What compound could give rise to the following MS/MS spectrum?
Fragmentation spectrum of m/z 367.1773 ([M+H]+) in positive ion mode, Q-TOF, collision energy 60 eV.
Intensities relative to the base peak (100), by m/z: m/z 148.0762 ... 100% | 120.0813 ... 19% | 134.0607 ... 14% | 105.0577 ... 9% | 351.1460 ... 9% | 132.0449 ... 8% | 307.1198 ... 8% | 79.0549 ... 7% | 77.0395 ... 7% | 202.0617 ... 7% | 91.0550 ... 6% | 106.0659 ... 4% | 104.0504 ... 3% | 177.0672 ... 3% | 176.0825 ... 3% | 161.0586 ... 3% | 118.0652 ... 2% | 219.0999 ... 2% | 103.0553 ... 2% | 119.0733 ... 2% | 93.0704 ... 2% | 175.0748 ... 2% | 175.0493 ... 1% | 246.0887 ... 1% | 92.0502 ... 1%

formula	C20H22N4O3
smiles	CN(C)c1ccc(C(=O)Nc2ccc3oc(N4CCOCC4)nc3c2)cc1
